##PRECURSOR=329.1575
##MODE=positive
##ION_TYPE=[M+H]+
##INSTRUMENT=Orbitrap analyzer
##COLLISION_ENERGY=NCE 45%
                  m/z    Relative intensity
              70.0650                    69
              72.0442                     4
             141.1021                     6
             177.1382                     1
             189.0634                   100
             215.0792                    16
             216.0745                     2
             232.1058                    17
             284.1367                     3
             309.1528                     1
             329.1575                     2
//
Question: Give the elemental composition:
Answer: C15H19F3N4O
Question: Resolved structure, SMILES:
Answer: O=C1NCCCC1N1CCN(c2ccc(C(F)(F)F)cn2)CC1
